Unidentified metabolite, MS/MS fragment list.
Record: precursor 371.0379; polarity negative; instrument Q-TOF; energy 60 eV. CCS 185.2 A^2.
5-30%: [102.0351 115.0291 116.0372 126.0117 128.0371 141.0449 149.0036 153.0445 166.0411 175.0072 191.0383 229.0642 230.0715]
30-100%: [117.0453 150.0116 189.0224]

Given [M-H]-, one obtains M = 371.0379 + 1.0073 = 372.0452 Da.
formula_candidates=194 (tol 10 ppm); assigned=C17H13ClN4O2S; error=+1.1 ppm; rdbe=13
Going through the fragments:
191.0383 C10H8ClN2-, loss of C7H4N2O2S
189.0224 C10H6ClN2-, loss of C7H6N2O2S
175.0072 C9H4ClN2-, loss of C8H8N2O2S
117.0453 C7H5N2-, loss of C10H7ClN2O2S
116.0372 C7H4N2-, loss of C10H8ClN2O2S
115.0291 C7H3N2-, loss of C10H9ClN2O2S
102.0351 C7H4N-, loss of C10H8ClN3O2S
Fragment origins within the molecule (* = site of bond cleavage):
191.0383 *c1cnn(-c2ccccc2Cl)c1C
189.0224 *c1cnn(-c2ccccc2Cl)c1C
175.0072 *c1cnn(-c2ccccc2Cl)c1*
117.0453 *Nc1ccccc1C#N
Spectrum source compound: Cc1c(S(=O)(=O)Nc2ccccc2C#N)cnn1-c1ccccc1Cl, C17H13ClN4O2S.
